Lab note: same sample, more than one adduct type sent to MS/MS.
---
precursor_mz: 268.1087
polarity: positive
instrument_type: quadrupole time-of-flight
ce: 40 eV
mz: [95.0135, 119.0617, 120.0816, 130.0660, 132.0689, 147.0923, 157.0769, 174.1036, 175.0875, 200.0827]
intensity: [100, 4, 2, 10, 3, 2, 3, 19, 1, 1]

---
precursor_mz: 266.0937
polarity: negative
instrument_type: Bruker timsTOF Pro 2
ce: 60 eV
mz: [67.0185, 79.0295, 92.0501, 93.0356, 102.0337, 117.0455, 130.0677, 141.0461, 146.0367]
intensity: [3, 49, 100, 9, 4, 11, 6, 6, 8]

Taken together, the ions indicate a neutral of 267.1014 from 268.1087 as [M+H]+, 267.1010 from 266.0937 as [M-H]-.
Question: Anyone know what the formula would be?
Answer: C15H13N3O2
Question: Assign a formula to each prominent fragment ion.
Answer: from the [M+H]+ precursor, 174.1036 C10H12N3+, 157.0769 C10H9N2+, 95.0135 C5H3O2+
Question: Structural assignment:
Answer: Cc1cnn(-c2ccccc2)c1NC(=O)c1ccoc1
